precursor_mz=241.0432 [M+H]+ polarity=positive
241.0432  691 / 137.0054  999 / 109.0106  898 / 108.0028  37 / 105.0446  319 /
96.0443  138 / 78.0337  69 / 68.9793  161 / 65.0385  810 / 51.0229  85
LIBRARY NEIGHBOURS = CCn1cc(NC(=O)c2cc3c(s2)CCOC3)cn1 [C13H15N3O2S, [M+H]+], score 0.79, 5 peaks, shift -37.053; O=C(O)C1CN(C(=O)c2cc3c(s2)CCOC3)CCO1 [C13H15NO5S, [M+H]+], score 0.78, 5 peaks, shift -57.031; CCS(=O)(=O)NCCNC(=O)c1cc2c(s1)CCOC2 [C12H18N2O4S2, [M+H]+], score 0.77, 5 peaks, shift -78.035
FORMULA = C13H8N2OS
FRAGMENTS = 78.0337 C5H4N+
GROUPS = benzene ring, pyridine
SMILES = O=c1nc(-c2ccccn2)sc2ccccc12
INSTRUMENT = Orbitrap ID-X, MSn scans merged into one pseudo-MS2
COLLISION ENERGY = stepped or merged NCE 20/30/40/60
